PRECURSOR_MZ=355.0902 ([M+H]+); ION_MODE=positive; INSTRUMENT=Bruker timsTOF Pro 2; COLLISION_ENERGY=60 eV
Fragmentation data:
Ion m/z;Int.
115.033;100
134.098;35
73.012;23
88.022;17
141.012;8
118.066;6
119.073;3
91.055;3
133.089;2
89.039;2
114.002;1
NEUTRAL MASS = 354.0820
PRECURSOR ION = C14H19N4O3S2+
FRAGMENTS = 141.012 C5H5N2OS+; 118.066 C8H8N+; 115.033 C4H7N2S+
DIAGNOSTIC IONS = 91.055 = benzyl/tropylium
FORMULA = C14H18N4O3S2
RDBE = 8
GROUPS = sulfonamide; urea; benzene ring; thiazole
SMILES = Cc1cnc(NC(=O)NCc2ccc(S(=O)(=O)N(C)C)cc2)s1
